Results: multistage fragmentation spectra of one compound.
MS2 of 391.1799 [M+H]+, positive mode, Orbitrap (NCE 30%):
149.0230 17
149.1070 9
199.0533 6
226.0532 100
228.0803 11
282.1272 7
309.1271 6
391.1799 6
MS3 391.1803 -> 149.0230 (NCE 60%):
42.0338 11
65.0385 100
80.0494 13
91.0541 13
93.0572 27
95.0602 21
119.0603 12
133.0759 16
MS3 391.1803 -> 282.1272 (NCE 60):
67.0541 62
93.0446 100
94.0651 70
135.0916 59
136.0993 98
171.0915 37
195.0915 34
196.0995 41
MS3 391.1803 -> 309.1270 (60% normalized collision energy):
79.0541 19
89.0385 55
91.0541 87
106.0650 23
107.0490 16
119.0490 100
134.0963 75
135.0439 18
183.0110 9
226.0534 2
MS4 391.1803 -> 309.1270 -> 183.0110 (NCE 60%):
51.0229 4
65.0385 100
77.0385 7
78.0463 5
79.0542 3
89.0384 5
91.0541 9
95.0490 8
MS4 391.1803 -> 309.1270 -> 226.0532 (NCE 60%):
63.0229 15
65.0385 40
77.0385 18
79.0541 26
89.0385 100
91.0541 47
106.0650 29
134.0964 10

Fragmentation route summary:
C19H27N4O3S+ -(C4H6N2)-> C15H21N2O3S+ -(C7H14N2)-> C8H7O3S+
C19H27N4O3S+ -(C4H6N2)-> C15H21N2O3S+ -(C5H9N)-> C10H12NO3S+
{"formula": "C19H26N4O3S", "smiles": "CCNS(=O)(=O)c1ccc(C)c(C(=O)N2CCCCC2c2ccnn2C)c1"}
